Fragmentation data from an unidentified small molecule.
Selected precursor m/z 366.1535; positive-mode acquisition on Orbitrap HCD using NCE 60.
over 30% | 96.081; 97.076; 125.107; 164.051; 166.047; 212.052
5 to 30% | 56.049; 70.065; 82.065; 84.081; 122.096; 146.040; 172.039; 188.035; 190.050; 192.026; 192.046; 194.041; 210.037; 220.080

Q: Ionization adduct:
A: [M+H]+
Q: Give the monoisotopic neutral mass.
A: 365.1463
Q: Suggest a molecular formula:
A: C17H18F3N5O
Q: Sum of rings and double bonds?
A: 10
Q: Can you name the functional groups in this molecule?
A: amide, tertiary amine, benzene ring, piperazine, pyrrolidine, trifluoromethyl
Q: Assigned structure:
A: O=C(c1cn(-c2ccccc2C(F)(F)F)nn1)N1CCN2CCCC2C1
